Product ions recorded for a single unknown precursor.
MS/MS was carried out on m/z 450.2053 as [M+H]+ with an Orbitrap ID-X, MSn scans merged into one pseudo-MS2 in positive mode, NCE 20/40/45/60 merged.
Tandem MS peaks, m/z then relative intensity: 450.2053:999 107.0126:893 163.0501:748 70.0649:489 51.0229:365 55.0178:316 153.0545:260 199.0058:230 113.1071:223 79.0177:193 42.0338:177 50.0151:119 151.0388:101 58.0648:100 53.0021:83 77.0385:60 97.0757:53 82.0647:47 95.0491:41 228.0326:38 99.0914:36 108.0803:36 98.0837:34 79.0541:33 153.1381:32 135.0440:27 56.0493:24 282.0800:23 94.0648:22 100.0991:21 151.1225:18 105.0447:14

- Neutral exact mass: 449.1984
- Best-matching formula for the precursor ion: C22H32N3O5S+
- What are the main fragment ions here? 107.0126 C6H3O2+; 70.0649 C4H8N+; 51.0229 C4H3+
- Annotate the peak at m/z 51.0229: C4H3+
- What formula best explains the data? C22H31N3O5S
- Identify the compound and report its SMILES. CN1CCN(CC#CCOC2CCN(S(=O)(=O)c3ccc4c(c3)OCCO4)CC2)CC1
